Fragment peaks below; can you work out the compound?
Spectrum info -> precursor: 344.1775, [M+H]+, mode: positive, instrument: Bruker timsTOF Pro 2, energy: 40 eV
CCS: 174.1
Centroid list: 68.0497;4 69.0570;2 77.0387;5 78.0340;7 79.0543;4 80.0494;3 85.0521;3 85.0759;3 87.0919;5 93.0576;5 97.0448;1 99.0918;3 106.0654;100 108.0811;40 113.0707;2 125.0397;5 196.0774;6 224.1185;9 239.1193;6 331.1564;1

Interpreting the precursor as [M+H]+ gives M = 344.1775 - 1.0073, i.e. 343.1702 Da.
Formula: C19H22FN3O2, +1.8 ppm, RDBE 10 (one of 44 candidates at 10 ppm).
What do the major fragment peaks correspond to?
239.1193 C12H16FN2O2+, loss of C7H7N
196.0774 C10H11FNO2+, loss of C9H12N2
125.0397 C7H6FO+, loss of C12H17N3O
108.0811 C7H10N+, loss of C12H13FN2O2
106.0654 C7H8N+, loss of C12H15FN2O2
87.0919 C4H11N2+, loss of C15H12FNO2
78.0340 C5H4N+, loss of C14H19FN2O2
Possible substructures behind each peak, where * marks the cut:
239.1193 *N1CCN(C(=O)COc2ccccc2F)CC1
125.0397 *COc1ccccc1F
108.0811 *C(C)c1cccnc1
106.0654 *C(C)c1cccnc1
Identified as 2-(2-fluorophenoxy)-1-{4-[1-(pyridin-3-yl)ethyl]piperazin-1-yl}ethan-1-one (C19H22FN3O2); SMILES: CC(c1cccnc1)N1CCN(C(=O)COc2ccccc2F)CC1
Isomers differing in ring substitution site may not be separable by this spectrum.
